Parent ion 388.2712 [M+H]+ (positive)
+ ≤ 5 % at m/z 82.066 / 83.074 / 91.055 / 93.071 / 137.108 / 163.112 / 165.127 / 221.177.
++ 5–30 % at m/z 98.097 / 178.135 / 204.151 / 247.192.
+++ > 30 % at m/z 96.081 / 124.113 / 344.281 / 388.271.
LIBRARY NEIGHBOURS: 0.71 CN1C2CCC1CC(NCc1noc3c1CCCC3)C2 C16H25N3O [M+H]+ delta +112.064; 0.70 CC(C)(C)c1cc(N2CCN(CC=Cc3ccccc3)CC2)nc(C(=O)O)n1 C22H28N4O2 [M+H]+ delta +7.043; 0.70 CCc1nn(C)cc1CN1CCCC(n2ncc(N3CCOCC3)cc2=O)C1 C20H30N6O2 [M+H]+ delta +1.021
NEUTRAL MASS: 387.2634
FORMULA: C21H33N5O2
PRECURSOR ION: C21H34N5O2+
NEUTRAL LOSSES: CO2 (carbon dioxide) to 344.281
SMILES: CN1C2CCC1CC(N1CCN(c3cc(C(C)(C)C)nc(C(=O)O)n3)CC1)C2
INSTRUMENT: Bruker timsTOF Pro 2
COLLISION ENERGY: stepped 20/40/60 eV
CCS: 196.6
